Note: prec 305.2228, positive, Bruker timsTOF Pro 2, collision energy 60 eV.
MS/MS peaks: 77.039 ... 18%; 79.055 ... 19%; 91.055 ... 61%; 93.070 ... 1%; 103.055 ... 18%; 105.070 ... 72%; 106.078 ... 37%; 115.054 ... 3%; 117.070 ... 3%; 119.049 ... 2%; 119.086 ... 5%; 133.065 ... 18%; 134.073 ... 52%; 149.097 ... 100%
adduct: [M+H]+
formula: C18H28N2O2
smiles: CNC(=O)CC1CCN(Cc2cc(C)c(OC)c(C)c2)CC1
